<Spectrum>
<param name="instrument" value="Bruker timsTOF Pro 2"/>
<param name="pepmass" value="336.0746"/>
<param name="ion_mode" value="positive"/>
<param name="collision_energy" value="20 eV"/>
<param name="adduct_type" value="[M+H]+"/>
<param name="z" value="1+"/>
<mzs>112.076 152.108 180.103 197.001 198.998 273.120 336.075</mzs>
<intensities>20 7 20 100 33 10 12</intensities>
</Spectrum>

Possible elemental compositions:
C15H14ClN3O4 (+0.1 ppm), C13H16ClF2N3OS (+0.8 ppm), C12H18Cl2F3NO2 (+2.0 ppm), C12H15ClFN3O5 (-3.3 ppm), C9H20F2N3O2PS2 (-8.8 ppm); 88 CHNOPSFCl formulas within 10 ppm
Top-ranked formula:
C15H14ClN3O4
Exercise: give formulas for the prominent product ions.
197.001 C9H6ClO3+
functional_groups:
amide; benzene ring; pyrrolidine; aryl chloride
Canonical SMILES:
C1CCC(c2ncon2)N1C(=O)c1cc(Cl)c2c(c1)OCCO2
